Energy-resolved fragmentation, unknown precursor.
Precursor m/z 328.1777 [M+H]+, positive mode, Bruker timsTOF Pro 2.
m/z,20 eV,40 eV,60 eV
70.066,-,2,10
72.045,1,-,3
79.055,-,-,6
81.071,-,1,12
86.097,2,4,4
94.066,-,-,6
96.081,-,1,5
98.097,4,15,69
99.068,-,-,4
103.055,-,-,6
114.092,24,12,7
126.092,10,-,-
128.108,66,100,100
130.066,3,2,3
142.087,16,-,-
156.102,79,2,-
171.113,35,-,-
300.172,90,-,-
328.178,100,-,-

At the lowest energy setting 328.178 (C17H22N5O2+) is the base peak; at the highest, 128.108 (C7H14NO+) is.
fragments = 156.102 C8H14NO2+; 142.087 C7H12NO2+; 128.108 C7H14NO+; 114.092 C6H12NO+; 98.097 C6H12N+; 81.071 C6H9+
formula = C17H21N5O2
smiles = C1N(C(=O)Cn2nnnc2C=Cc2ccccc2)CCOC1(C)C
